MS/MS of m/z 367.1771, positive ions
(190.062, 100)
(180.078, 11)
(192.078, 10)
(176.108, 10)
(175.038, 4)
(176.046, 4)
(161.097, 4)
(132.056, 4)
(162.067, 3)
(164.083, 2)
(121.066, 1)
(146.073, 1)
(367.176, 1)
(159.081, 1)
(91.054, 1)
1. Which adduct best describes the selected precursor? [M+H]+
2. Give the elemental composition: C20H22N4O3
3. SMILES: COc1ccc(C2CCCN2C(=O)c2cnc3c(cnn3C)c2OC)cc1
4. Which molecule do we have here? 1-{4-methoxy-1-methyl-1H-pyrazolo[3,4-b]pyridine-5-carbonyl}-2-(4-methoxyphenyl)pyrrolidine
5. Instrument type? Bruker timsTOF Pro 2
6. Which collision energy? 40 eV
7. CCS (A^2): 181.0
